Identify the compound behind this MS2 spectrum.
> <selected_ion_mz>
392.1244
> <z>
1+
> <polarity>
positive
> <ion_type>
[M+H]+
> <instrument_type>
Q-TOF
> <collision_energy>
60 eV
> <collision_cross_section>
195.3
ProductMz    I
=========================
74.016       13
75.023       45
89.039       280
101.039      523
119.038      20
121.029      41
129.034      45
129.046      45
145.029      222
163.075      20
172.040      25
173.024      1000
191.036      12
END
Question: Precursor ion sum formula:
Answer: C21H18N3O5+
Question: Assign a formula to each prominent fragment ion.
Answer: 173.024 C10H5O3+; 145.029 C9H5O2+; 129.046 C8H5N2+; 129.034 C9H5O+; 101.039 C8H5+; 89.039 C7H5+; 75.023 C6H3+
Question: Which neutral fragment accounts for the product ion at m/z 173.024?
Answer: C11H13N3O2
Question: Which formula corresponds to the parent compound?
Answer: C21H17N3O5
Question: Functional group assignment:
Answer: amide; benzene ring
Question: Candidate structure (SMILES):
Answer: c1(OCCC)ccc(-c2nonc2NC(=O)c2cc3ccccc3oc2=O)cc1
Question: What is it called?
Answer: 2-oxo-N-[4-(4-propoxyphenyl)-1,2,5-oxadiazol-3-yl]-2H-chromene-3-carboxamide
